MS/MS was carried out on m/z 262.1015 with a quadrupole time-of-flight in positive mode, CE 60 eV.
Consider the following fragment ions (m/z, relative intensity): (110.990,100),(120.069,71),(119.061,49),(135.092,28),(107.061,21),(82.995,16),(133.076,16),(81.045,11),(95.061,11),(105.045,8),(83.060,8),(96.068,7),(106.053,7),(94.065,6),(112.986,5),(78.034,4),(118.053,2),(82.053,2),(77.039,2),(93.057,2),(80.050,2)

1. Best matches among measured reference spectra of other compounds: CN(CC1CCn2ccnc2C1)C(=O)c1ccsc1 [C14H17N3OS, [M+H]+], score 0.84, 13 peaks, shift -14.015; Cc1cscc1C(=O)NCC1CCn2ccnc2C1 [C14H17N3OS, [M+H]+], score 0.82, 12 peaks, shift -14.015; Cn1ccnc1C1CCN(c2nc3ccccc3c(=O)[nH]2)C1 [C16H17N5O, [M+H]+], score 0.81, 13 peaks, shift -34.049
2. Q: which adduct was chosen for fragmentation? [M+H]+
3. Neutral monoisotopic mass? 261.0936
4. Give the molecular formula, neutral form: C13H15N3OS
5. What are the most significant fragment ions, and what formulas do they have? 120.069 C7H8N2+; 119.061 C7H7N2+; 110.990 C5H3OS+
6. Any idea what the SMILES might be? Cn1ccnc1C1CCCN1C(=O)c1cccs1
